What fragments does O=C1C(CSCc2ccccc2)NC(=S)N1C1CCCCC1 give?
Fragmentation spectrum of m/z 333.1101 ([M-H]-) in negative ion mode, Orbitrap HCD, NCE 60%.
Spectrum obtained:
57.9750 1.00
83.9905 0.08
112.9805 0.02
123.0264 0.41
196.0657 0.02
209.0739 0.06
